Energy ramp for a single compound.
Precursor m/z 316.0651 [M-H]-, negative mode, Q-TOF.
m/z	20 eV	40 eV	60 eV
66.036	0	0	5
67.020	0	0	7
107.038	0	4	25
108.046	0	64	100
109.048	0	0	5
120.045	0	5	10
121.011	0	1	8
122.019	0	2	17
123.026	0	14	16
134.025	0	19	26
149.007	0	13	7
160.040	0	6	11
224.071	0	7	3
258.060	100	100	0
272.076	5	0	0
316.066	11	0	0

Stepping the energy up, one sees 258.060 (C14H12NO2S-) lose its lead to 108.046 (C6H6NO-).
1. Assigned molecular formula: C16H15NO4S
2. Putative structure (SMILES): c1ccc(NC(=O)C2CC2c2ccsc2)cc1OCC(=O)O
